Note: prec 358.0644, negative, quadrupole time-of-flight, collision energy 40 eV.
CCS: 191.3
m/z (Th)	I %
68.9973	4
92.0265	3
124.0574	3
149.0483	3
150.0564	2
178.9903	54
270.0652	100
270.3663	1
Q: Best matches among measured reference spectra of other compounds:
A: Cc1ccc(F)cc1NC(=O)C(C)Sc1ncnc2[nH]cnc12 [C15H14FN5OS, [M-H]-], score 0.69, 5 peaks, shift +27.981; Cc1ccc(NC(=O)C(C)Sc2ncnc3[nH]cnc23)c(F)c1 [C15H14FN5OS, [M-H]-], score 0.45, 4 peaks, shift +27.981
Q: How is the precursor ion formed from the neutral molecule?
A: [M-H]-
Q: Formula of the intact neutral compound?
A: C15H13F4N3OS
Q: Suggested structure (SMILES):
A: Cc1ccc(NC(=O)C(C)Sc2nccc(C(F)(F)F)n2)cc1F
